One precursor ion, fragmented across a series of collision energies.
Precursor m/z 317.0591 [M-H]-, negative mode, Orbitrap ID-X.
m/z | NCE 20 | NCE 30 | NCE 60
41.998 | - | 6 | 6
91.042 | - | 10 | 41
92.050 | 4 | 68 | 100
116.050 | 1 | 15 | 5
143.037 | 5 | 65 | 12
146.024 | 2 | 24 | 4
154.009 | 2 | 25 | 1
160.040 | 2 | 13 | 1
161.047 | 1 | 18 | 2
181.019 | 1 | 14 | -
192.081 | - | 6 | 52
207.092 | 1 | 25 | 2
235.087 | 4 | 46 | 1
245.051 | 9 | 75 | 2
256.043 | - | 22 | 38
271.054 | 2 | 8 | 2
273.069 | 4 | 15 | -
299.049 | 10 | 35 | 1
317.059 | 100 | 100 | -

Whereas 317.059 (C15H13N2O4S-) is the most intense fragment under gentle conditions, 92.050 (C6H6N-) prevails under harsh ones.
Which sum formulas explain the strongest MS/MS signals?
299.049 C15H11N2O3S-, 273.069 C14H13N2O2S-, 256.043 C14H10NO2S-, 181.019 C8H7NO2S-, 161.047 C9H7NO2-, 160.040 C9H6NO2-, 116.050 C8H6N-, 92.050 C6H6N-
Neutral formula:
C15H14N2O4S
What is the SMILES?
O=C(C=Cc1cccc(S(=O)(=O)Nc2ccccc2)c1)NO
Identified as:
Belinostat
